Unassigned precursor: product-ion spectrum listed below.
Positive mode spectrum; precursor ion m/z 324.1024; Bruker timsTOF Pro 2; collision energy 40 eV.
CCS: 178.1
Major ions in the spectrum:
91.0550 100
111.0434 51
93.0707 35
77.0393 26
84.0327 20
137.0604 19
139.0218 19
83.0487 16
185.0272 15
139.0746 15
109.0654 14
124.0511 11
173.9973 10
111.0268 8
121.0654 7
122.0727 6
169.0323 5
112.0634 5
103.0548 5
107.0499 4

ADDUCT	[M+H]+
FORMULA	C14H17N3O4S
SMILES	C(C)Oc1cncc(NS(=O)(=O)c2cc(C)ccc2OC)n1
